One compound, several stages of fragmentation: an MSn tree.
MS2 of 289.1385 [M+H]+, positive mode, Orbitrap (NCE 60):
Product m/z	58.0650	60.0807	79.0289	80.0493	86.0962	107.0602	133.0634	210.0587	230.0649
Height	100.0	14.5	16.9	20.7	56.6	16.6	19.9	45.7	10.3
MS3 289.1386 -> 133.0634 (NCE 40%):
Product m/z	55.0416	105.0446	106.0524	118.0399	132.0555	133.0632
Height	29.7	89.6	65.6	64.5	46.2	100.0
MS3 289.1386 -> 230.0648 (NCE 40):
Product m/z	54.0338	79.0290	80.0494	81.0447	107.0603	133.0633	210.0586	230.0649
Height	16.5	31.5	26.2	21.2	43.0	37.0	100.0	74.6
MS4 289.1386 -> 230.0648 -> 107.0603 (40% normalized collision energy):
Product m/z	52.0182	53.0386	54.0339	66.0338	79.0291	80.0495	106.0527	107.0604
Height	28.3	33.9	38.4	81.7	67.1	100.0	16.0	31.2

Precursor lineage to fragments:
C11H16F3N6+ -(C3H9N)-> C8H7F3N5+
1. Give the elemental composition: C11H15F3N6
2. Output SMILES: CCN(C)CCNc1ccc2nnc(C(F)(F)F)n2n1
